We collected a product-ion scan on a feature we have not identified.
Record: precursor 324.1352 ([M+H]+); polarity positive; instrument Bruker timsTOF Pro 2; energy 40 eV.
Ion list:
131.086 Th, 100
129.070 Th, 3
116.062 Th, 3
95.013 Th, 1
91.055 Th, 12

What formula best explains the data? C18H17N3O3. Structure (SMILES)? O=C(NCc1noc(-c2ccco2)n1)C1CCCc2ccccc21.
